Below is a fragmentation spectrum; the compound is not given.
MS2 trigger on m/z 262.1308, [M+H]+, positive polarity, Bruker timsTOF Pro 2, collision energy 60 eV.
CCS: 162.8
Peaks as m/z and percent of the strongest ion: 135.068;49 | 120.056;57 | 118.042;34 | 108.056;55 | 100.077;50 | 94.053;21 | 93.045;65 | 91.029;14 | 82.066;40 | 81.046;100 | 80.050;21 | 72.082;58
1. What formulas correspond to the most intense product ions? 93.045 C5H5N2+, 81.046 C4H5N2+, 72.082 C4H10N+
2. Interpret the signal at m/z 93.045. C5H5N2+
3. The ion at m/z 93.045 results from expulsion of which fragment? C7H11N3O2
4. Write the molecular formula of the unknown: C12H15N5O2
5. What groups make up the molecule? secondary amine; morpholine; pyrimidine
6. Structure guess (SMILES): Cc1cncnc1-c1noc(C2CNCC(C)O2)n1
